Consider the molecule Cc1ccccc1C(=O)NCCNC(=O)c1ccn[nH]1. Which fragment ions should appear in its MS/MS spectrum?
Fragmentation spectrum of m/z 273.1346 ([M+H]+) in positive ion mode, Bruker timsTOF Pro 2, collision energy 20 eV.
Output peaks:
91.0548 ... 64
119.0500 ... 999
137.0830 ... 272
138.0673 ... 146
162.0920 ... 89
273.1340 ... 52
